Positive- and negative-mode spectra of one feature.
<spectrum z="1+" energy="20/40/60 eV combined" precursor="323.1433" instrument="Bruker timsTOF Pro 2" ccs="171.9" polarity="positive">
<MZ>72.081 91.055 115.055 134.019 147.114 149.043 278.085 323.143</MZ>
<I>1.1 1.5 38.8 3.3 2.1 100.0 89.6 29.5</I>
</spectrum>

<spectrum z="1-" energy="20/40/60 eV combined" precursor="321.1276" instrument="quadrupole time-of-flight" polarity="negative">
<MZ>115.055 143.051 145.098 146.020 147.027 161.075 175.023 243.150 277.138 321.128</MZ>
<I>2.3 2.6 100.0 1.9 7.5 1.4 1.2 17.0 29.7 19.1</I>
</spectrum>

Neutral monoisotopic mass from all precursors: 322.1360 from 323.1433 as [M+H]+, 322.1349 from 321.1276 as [M-H]-.
- Formula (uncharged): C16H22N2O3S
- For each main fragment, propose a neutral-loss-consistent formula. from the [M+H]+ precursor, 278.085 C14H16NO3S+, 149.043 C9H9S+, 134.019 C8H6S+, 115.055 C9H7+
- Structure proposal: CN(C)CCN(CC(=O)O)C(=O)C1SCCc2ccccc21
